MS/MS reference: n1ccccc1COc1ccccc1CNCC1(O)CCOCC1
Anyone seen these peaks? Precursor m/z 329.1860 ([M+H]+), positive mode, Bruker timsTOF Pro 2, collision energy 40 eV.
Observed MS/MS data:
92.050=506  130.065=47  154.065=35  155.073=33  156.081=64  167.073=30  168.081=76  170.097=316  180.081=51  181.089=40  183.068=136  196.076=96  198.092=1000
CCS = 175.5
